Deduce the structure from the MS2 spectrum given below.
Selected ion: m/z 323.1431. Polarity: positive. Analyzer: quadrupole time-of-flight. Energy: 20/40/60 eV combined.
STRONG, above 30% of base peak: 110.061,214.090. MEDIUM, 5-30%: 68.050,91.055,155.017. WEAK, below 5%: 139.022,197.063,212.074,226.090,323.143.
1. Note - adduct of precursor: [M+H]+
2. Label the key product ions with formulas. 214.090 C10H16NO2S+; 155.017 C7H7O2S+; 110.061 C6H8NO+; 91.055 C7H7+; 68.050 C4H6N+
3. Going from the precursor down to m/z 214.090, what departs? C6H7NO
4. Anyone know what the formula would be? C16H22N2O3S
5. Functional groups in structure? secondary amine; benzene ring
6. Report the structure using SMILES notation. Cc1ccc(S(=O)(=O)CC(C)NCc2c(C)noc2C)cc1
